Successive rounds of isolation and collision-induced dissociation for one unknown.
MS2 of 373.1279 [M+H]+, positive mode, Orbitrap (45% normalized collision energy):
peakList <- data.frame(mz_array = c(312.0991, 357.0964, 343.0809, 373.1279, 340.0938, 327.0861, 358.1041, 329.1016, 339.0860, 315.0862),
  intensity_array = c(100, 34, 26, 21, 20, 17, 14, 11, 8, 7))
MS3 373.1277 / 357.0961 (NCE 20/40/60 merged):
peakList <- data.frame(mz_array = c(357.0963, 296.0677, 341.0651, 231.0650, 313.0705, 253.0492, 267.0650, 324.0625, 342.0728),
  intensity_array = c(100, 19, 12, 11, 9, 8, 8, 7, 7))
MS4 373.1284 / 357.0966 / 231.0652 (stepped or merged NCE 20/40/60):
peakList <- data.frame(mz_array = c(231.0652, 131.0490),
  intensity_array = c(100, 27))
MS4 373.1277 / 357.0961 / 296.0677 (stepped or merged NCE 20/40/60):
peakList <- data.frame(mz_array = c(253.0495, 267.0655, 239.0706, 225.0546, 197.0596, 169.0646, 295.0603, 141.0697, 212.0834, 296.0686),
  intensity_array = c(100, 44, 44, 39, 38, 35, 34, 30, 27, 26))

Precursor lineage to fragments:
C20H21O7+, minus CH4 gives C19H17O7+, minus C2H5O2 gives C17H12O5+
Question: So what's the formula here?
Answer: C20H20O7
Question: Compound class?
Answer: Phenylpropanoids and polyketides > Flavonoids
Question: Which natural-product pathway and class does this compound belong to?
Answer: Shikimates and Phenylpropanoids; Flavonoids; Flavonols
Question: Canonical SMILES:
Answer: c1(-c2ccc(OC)c(OC)c2)oc2cc(OC)cc(OC)c2c(=O)c1OC
Question: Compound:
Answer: Quercetin pentamethyl ether
Question: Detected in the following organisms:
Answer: Kaempferia parviflora, Melicope triphylla, Melicope subunifoliolata
